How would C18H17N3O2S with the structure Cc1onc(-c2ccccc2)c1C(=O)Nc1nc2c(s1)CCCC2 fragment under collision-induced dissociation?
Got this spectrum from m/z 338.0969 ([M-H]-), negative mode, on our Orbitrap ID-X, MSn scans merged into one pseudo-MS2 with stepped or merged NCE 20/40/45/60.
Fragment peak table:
strong (>30%): 338.097 [C18H16N3O2S-] 152.041 [C7H8N2S-] 158.061 [C10H8NO-] 172.972 235.055
medium (5-30%): 153.049 [C7H9N2S-] 82.029 [C4H4NO-] 116.050 [C8H6N-] 65.998
weak (<5%): 138.038 [C7H8NS-] 126.038 [C6H8NS-]
